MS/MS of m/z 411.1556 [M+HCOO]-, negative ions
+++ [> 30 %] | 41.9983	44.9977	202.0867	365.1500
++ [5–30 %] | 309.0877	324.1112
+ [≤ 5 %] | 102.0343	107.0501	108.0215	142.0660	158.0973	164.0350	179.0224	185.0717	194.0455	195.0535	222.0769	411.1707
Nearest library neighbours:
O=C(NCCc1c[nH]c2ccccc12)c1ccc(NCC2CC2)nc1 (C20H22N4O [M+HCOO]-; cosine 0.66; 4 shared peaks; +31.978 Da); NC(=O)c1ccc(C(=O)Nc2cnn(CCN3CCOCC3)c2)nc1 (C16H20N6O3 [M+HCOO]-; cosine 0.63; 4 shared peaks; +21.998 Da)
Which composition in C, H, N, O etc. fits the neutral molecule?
C21H22N2O4
Diagnostic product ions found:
41.9983 = cyanate
Unsaturation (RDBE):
12
Q: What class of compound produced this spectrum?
Organoheterocyclic compounds > Indoles and derivatives
Functional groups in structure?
amide; methoxy; benzene ring; indole
Predicted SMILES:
COc1cc2c(cc1C(=O)NCCc1c[nH]c3ccccc13)OCCCO2
Instrument:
Orbitrap ID-X, MSn scans merged into one pseudo-MS2
Collision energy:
merged NCE 15/20/40/60
